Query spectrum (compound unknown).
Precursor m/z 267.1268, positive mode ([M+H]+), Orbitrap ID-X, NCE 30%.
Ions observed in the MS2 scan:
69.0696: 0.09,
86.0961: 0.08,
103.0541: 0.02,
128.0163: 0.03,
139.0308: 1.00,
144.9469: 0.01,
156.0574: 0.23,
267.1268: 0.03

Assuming [M+H]+, subtracting the adduct gives 267.1268 - 1.0073 = 266.1195 Da for the neutral.
formula_candidates=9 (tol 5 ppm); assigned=C14H19ClN2O; error=+3.5 ppm; rdbe=6
Formulas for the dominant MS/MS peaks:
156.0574 C8H11ClN+, loss of C6H9NO
139.0308 C8H8Cl+, loss of C6H12N2O
86.0961 C5H12N+, loss of C9H8ClNO
69.0696 C5H9+, loss of C9H11ClN2O
Fragment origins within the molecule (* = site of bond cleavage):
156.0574 *NCCc1cccc(Cl)c1
139.0308 *CCc1cccc(Cl)c1
86.0961 *NCC1CCC1
69.0696 *CC1CCC1
We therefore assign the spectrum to O=C(NCCc1cccc(Cl)c1)NCC1CCC1, a compound of formula C14H19ClN2O.
